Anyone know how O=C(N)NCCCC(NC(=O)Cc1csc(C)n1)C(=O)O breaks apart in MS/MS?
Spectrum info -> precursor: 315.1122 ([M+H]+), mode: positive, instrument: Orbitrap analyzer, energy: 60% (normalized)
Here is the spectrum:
Big peaks: 70.0647 [C4H8N+] 112.0211 [C5H6NS+] | Mid-size peaks: 70.9946 130.0317 140.0161 [C6H6NOS+] | Small peaks: 44.9792 113.0705 [C5H9N2O+] 114.0546 [C5H8NO2+] 139.0321 [C6H7N2S+] 158.0266
